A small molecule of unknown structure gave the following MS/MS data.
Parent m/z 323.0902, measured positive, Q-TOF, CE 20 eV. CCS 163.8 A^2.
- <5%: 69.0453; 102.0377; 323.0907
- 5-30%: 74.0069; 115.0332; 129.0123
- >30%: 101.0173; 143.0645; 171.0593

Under [M+H]+, neutral M equals 323.0902 - 1.0073 = 322.0829 Da.
Candidate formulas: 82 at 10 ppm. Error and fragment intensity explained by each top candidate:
C11H18N2O7S -1.7 ppm, 100%
C10H13F3N6OS +1.7 ppm, 100%
C7H14F4N6O2S -1.8 ppm, 100%
The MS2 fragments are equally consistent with C10H13F3N6OS and with C11H18N2O7S; C10H13F3N6OS is the formula (+1.7 ppm, RDBE 6).
Annotated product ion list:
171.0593 C7H11N2OS+, loss of C3H3F3N4
129.0123 C4H5N2OS+, loss of C6H9F3N4
101.0173 C3H5N2S+, loss of C7H9F3N4O
We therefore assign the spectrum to CC(C)c1noc(C(C)Sc2nnnn2CC(F)(F)F)n1, a compound of formula C10H13F3N6OS.
